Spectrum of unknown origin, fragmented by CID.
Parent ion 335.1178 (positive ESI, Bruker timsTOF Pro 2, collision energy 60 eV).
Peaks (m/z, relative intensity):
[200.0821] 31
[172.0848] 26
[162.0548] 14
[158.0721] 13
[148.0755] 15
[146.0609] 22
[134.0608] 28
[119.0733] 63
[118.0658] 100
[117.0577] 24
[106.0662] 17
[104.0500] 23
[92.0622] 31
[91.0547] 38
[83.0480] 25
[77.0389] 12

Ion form [M+H]+; neutral M computed as 335.1178 - 1.0073 = 334.1105.
78 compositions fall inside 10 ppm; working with C15H18N4O3S (+1.7 ppm; RDBE 9).
Consistent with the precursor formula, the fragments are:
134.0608 C8H8NO+, loss of C7H11N3O2S
119.0733 C8H9N+, loss of C7H10N3O3S
118.0658 C8H8N+, loss of C7H11N3O3S
117.0577 C8H7N+, loss of C7H12N3O3S
104.0500 C7H6N+, loss of C8H13N3O3S
92.0622 C7H8+, loss of C8H11N4O3S
91.0547 C7H7+, loss of C8H12N4O3S; benzyl/tropylium
Compound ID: 2-oxo-N-[1-(propan-2-yl)-1H-pyrazol-5-yl]-1,2,3,4-tetrahydroquinoline-6-sulfonamide; molecular formula C15H18N4O3S; SMILES CC(C)n1nccc1NS(=O)(=O)c1ccc2c(c1)CCC(=O)N2
